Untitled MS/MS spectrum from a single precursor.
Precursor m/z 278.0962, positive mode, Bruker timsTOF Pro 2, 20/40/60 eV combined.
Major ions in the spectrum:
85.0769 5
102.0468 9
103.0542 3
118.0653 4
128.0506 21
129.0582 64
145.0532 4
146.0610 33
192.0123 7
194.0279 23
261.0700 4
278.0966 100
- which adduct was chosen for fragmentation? [M+H]+
- Best-fit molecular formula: C13H15N3O2S
- Annotation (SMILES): NC1CCN(S(=O)(=O)c2cccc3cnccc23)C1
